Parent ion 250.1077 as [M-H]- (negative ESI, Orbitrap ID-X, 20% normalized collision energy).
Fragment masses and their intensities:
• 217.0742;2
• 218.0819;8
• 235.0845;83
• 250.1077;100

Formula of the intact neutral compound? C13H17NO4. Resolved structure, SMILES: C=CCc1cc(OC)c(O)c(C(=O)NCCO)c1. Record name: Alibendol.
